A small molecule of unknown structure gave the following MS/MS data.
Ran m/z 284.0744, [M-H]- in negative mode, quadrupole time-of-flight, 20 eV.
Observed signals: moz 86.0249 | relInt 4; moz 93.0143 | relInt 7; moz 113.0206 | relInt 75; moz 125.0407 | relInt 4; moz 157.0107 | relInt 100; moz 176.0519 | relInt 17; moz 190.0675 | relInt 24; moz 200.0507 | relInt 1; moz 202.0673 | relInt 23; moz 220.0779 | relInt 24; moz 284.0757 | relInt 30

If [M-H]- is correct, the neutral compound is 284.0744 + 1.0073 = 285.0817 Da.
Of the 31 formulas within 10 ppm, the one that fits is C13H13F2NO4 (+1.4 ppm, RDBE 7).
Peak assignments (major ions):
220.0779 C12H11FNO2-, loss of CHFO2
202.0673 C12H9FNO-, loss of CH3FO3
190.0675 C11H9FNO-, loss of C2H3FO3
176.0519 C10H7FNO-, loss of C3H5FO3
125.0407 C7H6FO-, loss of C6H6FNO3
113.0206 C6H3F2-, loss of C7H9NO4
93.0143 C6H2F-, loss of C7H10FNO4
86.0249 C3H4NO2-, loss of C10H8F2O2
Fragment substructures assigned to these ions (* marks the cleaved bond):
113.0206 *c1cc(F)ccc1F
With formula C13H13F2NO4, the structure that explains the spectrum is O=C(O)CC1CN(C(=O)c2cc(F)ccc2F)CCO1.
